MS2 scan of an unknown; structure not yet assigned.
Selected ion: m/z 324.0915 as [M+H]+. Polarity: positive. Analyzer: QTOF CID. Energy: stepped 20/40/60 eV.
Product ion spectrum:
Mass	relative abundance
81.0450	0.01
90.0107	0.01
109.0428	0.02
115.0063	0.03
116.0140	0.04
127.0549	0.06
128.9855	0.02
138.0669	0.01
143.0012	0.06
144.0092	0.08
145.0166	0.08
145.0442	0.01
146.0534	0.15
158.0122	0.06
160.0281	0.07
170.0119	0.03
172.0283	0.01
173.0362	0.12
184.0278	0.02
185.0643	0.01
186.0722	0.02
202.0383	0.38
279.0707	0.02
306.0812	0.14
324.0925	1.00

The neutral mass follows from [M+H]+ as 324.0915 - 1.0073 = 323.0842 Da.
Taking C15H15ClFN3O2 from the 64 candidates at 10 ppm (+1.7 ppm error, RDBE 9).
Interpretation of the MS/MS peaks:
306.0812 C15H14ClFN3O+, loss of water (H2O)
202.0383 C7H9ClN3O2+, loss of C8H7F
146.0534 C10H7F+, loss of C5H9ClN3O2
145.0166 C5H6ClN2O+, loss of C10H10FNO
143.0012 C5H4ClN2O+, loss of C10H12FNO
Proposed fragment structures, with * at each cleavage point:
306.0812 *C1CC(c2cccc(F)c2)N(c2nc(OC)ncc2Cl)C1
202.0383 *C(O)CN(*)c1nc(OC)ncc1Cl
145.0166 *c1nc(OC)ncc1Cl
143.0012 *c1nc(OC)ncc1Cl
Spectrum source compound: COc1ncc(Cl)c(N2CC(O)CC2c2cccc(F)c2)n1, C15H15ClFN3O2.
